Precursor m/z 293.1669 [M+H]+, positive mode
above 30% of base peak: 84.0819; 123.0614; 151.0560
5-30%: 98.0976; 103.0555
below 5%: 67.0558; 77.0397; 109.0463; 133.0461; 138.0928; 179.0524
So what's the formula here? C16H21FN2O2. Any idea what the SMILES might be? CN(C(=O)C1COc2cc(F)ccc2C1)C1(CN)CCC1. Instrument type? Bruker timsTOF Pro 2. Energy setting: 40 eV. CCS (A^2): 166.5.
